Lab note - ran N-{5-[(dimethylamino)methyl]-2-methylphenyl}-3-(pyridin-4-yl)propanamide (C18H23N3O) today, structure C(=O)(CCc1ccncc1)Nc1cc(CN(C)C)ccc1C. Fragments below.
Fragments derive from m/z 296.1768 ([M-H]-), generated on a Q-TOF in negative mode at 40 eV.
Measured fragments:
- 104.0516 | 0.07 [C7H6N-]
- 163.1239 | 1.00 [C10H15N2-]
- 164.1200 | 0.07
- 296.1788 | 0.05 [C18H22N3O-]
CCS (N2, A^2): 181.3
